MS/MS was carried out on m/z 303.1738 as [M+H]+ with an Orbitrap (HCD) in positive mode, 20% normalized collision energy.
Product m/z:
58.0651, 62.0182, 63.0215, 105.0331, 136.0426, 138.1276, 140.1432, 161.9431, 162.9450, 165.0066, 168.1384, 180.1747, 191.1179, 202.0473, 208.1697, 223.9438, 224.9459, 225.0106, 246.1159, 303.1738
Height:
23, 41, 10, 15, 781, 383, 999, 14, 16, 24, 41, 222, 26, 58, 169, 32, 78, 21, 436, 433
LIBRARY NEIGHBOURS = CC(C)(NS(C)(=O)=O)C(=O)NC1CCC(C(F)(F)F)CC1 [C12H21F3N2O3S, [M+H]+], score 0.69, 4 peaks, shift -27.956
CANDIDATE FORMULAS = C14H26N2O3S (+0.4 ppm), C14H23F5O (-1.3 ppm), C22H22O (-1.8 ppm), C14H24ClFN4 (-2.7 ppm), C9H21F3N6O2 (-4.3 ppm); 9 CHNOPSFCl formulas within 5 ppm
FORMULA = C14H26N2O3S
FRAGMENTS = 246.1159 C11H20NO3S+, 140.1432 C9H18N+, 136.0426 C4H10NO2S+
NAME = N-(1-{8-azaspiro[4.5]decan-8-yl}-2-methyl-1-oxopropan-2-yl)methanesulfonamide
SMILES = CC(C)(NS(C)(=O)=O)C(=O)N1CCC2(CCCC2)CC1
